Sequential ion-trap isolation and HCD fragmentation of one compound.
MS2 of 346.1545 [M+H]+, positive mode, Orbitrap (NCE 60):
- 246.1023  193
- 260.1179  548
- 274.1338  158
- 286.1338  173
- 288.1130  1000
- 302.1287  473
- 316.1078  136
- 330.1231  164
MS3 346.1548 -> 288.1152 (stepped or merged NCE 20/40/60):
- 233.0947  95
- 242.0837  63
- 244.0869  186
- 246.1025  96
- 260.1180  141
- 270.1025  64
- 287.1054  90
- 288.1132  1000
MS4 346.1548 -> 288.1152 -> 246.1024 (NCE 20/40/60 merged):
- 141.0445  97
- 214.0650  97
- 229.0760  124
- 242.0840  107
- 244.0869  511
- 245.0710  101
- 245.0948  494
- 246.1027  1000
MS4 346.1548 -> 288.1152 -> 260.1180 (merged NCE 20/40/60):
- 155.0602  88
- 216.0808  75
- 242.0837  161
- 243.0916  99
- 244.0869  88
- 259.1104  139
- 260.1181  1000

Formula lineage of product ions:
C21H20N3O2+ -(C3H6O)-> C18H14N3O+ -(CO)-> C17H14N3+
Question: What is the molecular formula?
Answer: C21H19N3O2
Question: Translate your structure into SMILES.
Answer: Oc1ccc(-c2c(C#N)c(N)nc(-c3ccccc3)c2CC)cc1OC
